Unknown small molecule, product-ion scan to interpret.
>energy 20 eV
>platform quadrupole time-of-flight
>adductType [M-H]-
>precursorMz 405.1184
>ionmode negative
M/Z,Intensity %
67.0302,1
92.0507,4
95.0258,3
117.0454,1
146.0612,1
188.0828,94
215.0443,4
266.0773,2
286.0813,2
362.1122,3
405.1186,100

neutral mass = 406.1253
precursor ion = C19H16F3N4O3-
fragments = 215.0443 C9H6F3N2O-, 188.0828 C10H10N3O-, 92.0507 C6H6N-
formula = C19H17F3N4O3
rdbe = 12
groups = amide, lactam, benzene ring, trifluoromethyl
smiles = CC1NC(C(=O)Nc2cccc(OCC(F)(F)F)c2)=NN(c2ccccc2)C1=O
